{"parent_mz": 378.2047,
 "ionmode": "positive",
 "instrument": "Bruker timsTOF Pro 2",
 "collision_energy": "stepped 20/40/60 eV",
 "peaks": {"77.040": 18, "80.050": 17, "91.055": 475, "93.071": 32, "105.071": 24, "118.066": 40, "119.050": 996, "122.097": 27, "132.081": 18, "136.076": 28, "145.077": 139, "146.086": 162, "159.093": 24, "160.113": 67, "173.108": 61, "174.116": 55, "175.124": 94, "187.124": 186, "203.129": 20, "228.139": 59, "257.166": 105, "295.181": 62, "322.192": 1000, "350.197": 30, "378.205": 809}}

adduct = [M+H]+
candidate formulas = C20H23N7O (+2.7 ppm), C12H27N9O3S (+4.4 ppm), C10H29FN7O5P (+5.9 ppm); 53 CHNOPSFCl formulas within 10 ppm
formula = C20H23N7O
groups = amide, benzene ring, pyrrolidine
smiles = Cc1cccc(C(=O)NCC23CCCC2CN(c2ccc4nnnn4n2)C3)c1
